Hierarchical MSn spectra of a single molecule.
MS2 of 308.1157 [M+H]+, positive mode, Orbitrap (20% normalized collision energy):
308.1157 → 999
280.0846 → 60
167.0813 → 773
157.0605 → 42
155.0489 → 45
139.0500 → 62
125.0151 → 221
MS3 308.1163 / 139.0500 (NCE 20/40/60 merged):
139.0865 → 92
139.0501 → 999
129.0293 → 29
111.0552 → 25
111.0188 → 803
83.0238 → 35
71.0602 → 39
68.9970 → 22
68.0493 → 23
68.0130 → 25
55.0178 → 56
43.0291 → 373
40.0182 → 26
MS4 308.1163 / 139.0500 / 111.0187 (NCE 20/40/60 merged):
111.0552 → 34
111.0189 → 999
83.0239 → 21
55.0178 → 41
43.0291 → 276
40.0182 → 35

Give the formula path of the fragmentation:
C15H19ClN3O2+, minus C9H12ClN gives C6H7N2O2+, minus C2H4 gives C4H3N2O2+
Determine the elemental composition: C15H18ClN3O2
Q: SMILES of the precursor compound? CCOc1nn(CC)cc1C(=O)NCc1ccc(Cl)cc1
